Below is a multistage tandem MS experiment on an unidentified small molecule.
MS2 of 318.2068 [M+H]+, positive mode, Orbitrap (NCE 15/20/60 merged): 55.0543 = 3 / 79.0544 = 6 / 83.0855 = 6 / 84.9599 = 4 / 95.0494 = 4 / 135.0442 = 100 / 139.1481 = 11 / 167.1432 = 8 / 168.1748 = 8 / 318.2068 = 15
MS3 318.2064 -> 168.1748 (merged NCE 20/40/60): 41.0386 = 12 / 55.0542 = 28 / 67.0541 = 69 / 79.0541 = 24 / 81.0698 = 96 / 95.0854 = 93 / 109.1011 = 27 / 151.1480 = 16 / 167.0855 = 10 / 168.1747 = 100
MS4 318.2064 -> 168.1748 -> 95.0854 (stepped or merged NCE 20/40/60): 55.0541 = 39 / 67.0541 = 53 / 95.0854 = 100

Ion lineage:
C19H28NO3+ -(C8H6O3)-> C11H22N+ -(C4H11N)-> C7H11+
Formula: C19H27NO3
Smiles: c12cc(CNC(=O)C3CCC(CCCC)CC3)ccc1OCO2
